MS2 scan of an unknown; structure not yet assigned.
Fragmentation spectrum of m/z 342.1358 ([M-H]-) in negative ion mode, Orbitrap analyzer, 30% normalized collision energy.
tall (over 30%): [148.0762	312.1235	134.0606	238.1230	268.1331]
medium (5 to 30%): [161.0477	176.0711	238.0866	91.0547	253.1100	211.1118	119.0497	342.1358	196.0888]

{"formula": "C19H21NO5", "smiles": "COc1ccc(C(CO)N(C)C(=O)c2cc(C(=O)O)ccc2C)cc1"}
